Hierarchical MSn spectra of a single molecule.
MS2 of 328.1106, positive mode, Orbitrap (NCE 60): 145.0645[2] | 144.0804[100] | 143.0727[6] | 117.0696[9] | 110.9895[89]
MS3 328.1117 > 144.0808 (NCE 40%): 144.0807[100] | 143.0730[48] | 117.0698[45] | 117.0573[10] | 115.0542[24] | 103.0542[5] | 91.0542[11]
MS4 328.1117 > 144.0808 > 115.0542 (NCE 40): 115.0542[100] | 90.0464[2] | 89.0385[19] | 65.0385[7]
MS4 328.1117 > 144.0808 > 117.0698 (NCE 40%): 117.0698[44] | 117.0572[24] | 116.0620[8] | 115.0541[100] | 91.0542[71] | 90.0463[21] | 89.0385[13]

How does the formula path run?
C17H18N3O2S+ -(C7H8N2O2S)-> C10H10N+ -(CH3N)-> C9H7+
C17H18N3O2S+ -(C7H8N2O2S)-> C10H10N+ -(CHN)-> C9H9+
{"adduct": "[M+H]+", "formula": "C17H17N3O2S", "smiles": "O=C(CNC(=O)c1cccs1)NCCc1c[nH]c2ccccc12"}
